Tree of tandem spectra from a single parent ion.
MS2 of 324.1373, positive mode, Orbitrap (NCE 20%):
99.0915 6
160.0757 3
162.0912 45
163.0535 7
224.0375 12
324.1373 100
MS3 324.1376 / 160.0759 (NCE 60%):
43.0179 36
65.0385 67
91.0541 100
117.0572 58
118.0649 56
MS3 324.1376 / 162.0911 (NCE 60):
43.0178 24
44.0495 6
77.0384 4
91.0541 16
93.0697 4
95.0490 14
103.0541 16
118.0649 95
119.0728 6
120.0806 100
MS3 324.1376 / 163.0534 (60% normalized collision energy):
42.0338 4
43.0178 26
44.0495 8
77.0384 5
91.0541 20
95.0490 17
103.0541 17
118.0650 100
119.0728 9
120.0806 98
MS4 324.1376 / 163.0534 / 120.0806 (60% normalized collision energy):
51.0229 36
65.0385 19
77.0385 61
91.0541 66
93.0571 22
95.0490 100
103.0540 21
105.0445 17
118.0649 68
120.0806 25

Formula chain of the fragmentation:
C15H22N3O3S+, minus C5H12N2O2S gives C10H10NO+
C15H22N3O3S+, minus C5H10N2O2S gives C10H12NO+
C15H22N3O3S+, minus C10H11NO gives C5H11N2O2S+
{"adduct": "[M+H]+", "formula": "C15H21N3O3S", "smiles": "CC(=O)N1CCc2cc(S(=O)(=O)N3CCCNCC3)ccc21"}
